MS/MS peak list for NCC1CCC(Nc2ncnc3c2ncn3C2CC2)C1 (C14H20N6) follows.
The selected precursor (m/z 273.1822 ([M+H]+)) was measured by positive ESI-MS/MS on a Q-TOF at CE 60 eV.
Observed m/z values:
# Big peaks (over 30%)
79.054 [C6H7+],81.070 [C6H9+],119.035 [C5H3N4+],136.062 [C5H6N5+]
# Mid-size peaks (5 to 30%)
77.039 [C6H5+],94.040,132.056,135.055 [C5H5N5+],160.065,176.093 [C8H10N5+],200.093 [C10H10N5+]
# Small peaks (up to 5%)
159.069 [C8H7N4+]
CCS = 166.6
